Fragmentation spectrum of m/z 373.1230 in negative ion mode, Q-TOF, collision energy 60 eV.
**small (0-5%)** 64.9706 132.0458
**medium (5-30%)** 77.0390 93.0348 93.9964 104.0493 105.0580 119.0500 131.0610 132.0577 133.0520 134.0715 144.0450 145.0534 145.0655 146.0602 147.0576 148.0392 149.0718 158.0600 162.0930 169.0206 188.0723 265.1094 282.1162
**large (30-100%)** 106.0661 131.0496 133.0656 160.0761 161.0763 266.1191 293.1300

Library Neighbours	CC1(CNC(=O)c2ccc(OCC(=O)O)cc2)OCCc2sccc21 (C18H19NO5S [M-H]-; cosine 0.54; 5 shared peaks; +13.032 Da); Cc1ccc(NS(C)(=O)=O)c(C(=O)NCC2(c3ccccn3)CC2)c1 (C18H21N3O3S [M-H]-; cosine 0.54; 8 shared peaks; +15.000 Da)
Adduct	[M-H]-
Formula	C19H22N2O4S
Fragments	266.1191 C17H16NO2-, 160.0761 C10H10NO-, 133.0656 C9H9O-, 131.0496 C9H7O-, 106.0661 C7H8N-
Smiles	CNS(=O)(=O)c1ccc(C(=O)N2CCc3ccc(OC)cc3CC2)cc1
